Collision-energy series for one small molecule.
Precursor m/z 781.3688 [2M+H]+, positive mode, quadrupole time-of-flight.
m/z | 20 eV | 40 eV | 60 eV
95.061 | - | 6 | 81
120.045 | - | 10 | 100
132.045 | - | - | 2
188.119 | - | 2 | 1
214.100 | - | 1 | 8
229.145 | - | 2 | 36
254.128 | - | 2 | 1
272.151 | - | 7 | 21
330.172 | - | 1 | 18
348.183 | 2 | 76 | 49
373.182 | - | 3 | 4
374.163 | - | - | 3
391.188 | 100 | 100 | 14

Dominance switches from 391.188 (C21H23N6O2+) to 120.045 (C7H6NO+) across the collision energy range.
1. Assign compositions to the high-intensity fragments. 391.188 C21H23N6O2+; 348.183 C20H22N5O+; 330.172 C20H20N5+; 120.045 C7H6NO+; 95.061 C5H7N2+
2. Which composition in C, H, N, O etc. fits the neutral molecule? C21H22N6O2
3. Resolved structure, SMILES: Cn1ccnc1CNc1ccc(C(=O)Nc2ccc3c(c2)N(C(N)=O)CC3)cc1
